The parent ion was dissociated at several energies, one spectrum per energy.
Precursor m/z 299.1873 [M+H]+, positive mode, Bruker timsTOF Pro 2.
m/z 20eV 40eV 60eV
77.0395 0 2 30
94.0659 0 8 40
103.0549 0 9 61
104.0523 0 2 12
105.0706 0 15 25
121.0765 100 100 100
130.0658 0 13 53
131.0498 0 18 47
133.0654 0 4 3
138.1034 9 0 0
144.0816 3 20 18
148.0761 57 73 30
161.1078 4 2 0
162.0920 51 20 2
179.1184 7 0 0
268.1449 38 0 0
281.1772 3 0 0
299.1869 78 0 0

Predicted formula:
C17H22N4O
Tentative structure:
CNCCc1ccccc1C(=O)NC1CCCc2cn[nH]c21
Name:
2-[2-(methylamino)ethyl]-N-(4,5,6,7-tetrahydro-1H-indazol-7-yl)benzamide
